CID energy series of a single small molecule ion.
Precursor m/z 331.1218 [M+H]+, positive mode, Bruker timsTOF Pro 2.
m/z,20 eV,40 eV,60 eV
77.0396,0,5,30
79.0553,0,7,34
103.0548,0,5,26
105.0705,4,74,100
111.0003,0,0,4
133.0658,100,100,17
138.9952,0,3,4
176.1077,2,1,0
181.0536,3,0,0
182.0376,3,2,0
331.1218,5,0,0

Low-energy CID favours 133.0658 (C9H9O+), whereas high-energy CID favours 105.0705 (C8H9+).
- Determine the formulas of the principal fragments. 133.0658 C9H9O+, 105.0705 C8H9+, 103.0548 C8H7+, 79.0553 C6H7+, 77.0396 C6H5+
- What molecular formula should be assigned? C18H19ClN2O2
- Any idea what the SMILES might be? Cc1ccc(C)c(C(=O)NCCNC(=O)c2ccccc2Cl)c1
